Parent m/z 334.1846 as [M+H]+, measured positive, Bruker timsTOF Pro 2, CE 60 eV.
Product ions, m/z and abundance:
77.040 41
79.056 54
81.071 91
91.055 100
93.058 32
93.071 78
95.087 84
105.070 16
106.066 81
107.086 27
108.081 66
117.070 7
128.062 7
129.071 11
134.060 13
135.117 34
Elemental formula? C19H27NO2S. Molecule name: N-[3-(methanesulfinylmethyl)phenyl]-decahydronaphthalene-2-carboxamide. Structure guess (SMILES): C[S+]([O-])Cc1cccc(NC(=O)C2CCC3CCCCC3C2)c1.
